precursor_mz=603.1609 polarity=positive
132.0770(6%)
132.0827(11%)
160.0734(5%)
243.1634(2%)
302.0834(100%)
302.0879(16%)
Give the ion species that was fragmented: [2M+H]+. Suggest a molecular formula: C16H15NO3S. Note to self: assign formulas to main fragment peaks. 302.0834 C16H16NO3S+. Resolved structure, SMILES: Cc1ccc(C(=O)N2CCC(C(=O)O)c3ccccc32)s1. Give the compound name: 1-(5-methylthiophene-2-carbonyl)-1,2,3,4-tetrahydroquinoline-4-carboxylic acid. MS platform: Bruker timsTOF Pro 2. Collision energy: 20 eV. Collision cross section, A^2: 223.7.
